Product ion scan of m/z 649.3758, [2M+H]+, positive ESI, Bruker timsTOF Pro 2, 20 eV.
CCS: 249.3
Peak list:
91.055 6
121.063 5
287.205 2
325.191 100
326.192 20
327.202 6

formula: C20H24N2O2
smiles: COc1ccc(CNC(C)c2cccc(N3CCCC3=O)c2)cc1
